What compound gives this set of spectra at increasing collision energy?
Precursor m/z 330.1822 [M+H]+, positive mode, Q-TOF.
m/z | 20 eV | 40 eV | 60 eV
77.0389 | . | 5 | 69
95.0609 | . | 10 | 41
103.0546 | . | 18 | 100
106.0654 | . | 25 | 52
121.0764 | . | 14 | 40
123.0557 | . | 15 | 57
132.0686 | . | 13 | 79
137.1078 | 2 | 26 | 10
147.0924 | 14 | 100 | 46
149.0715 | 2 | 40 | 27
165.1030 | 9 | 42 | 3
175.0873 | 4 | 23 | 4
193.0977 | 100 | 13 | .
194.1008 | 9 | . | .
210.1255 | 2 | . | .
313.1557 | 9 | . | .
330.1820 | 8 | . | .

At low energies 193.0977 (C10H13N2O2+) dominates the spectrum; 103.0546 (C8H7+) does so at high energies.
fragments	193.0977 C10H13N2O2+, 175.0873 C10H11N2O+, 165.1030 C9H13N2O+, 149.0715 C8H9N2O+, 147.0924 C9H11N2+, 137.1078 C8H13N2+, 132.0686 C8H8N2+, 123.0557 C6H7N2O+
formula	C18H23N3O3
smiles	Cn1cc(C(=O)NC(CO)c2ccccc2)c(C2CCOCC2)n1
